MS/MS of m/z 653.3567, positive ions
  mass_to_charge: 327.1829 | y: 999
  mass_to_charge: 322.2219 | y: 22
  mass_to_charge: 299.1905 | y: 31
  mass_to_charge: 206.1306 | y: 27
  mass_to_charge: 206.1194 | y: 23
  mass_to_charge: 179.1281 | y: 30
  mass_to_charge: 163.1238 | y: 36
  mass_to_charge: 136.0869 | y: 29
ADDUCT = [2M+H]+
NEUTRAL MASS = 326.1743
FORMULA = C18H22N4O2
SMILES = Cc1cccc(OCC(=O)N2CCCN(c3cccnn3)CC2)c1
NAME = 2-(3-methylphenoxy)-1-[4-(pyridazin-3-yl)-1,4-diazepan-1-yl]ethan-1-one
INSTRUMENT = Bruker timsTOF Pro 2
COLLISION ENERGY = 20/40/60 eV combined
CCS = 240.5
